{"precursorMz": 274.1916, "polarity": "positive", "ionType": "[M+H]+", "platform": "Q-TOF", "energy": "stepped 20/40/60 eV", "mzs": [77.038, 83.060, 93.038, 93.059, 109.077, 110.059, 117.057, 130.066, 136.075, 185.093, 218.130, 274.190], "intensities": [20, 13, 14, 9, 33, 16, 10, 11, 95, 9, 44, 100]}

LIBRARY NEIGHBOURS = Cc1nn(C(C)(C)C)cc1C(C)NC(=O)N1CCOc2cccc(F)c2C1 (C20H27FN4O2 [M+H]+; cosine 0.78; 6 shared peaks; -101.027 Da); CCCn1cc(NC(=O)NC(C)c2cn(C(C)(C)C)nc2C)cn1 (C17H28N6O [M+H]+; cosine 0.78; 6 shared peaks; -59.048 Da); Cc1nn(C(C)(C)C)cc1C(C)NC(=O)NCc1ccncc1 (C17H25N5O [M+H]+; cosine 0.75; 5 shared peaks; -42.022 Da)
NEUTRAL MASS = 273.1841
FORMULA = C16H23N3O
FRAGMENTS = 218.130 C12H16N3O+; 136.075 C8H10NO+; 130.066 C9H8N+; 117.057 C8H7N+; 110.059 C6H8NO+; 109.077 C6H9N2+; 83.060 C4H7N2+; 77.038 C6H5+
DIAGNOSTIC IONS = 77.038 = phenyl
SMILES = CCC(C)Oc1cccc(NC(C)c2cnn(C)c2)c1
